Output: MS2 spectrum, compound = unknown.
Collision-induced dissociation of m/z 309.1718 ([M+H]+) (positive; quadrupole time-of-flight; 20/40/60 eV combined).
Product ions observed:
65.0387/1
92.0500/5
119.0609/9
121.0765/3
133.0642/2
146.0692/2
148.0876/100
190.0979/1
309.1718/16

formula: C18H20N4O
smiles: O=C(CCN1CCc2cncnc2C1)N1CCc2ccccc21
